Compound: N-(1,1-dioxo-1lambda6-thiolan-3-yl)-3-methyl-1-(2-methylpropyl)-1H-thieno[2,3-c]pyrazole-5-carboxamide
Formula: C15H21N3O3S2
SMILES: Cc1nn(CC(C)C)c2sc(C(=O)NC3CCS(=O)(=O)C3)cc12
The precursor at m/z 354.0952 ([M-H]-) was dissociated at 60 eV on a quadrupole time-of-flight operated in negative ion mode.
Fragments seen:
peaks = [(63.9641, 19), (78.9867, 11), (94.9838, 29), (135.0046, 3), (136.0106, 92), (149.0179, 100), (193.0803, 50)]
